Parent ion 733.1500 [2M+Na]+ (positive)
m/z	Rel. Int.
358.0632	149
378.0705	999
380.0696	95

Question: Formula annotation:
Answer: C15H15F2N3O3S
Question: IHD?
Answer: 9
Question: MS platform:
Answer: Bruker timsTOF Pro 2
Question: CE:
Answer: 40 eV
Question: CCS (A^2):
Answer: 246.1
